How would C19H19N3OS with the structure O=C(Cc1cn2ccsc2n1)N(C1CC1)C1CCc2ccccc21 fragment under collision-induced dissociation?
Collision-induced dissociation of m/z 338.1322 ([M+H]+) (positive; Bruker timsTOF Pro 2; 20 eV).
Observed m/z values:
MZ	Intensity
117.0704	18
137.0176	7
165.0124	23
204.0590	5
222.0705	100
224.0669	7
338.1322	3
